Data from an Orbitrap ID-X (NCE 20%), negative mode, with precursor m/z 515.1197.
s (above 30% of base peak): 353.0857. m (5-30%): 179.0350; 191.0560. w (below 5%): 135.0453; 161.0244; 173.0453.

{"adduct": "[M-H]-", "formula": "C25H24O12", "groups": "carboxylic acid, ester, phenol, alcohol, benzene ring", "smiles": "O=C(C=Cc1ccc(O)c(O)c1)OC1CC(O)(C(=O)O)CC(OC(=O)C=Cc2ccc(O)c(O)c2)C1O", "name": "Dicaffeoylquinic acid", "main_family": "Asteraceae"}
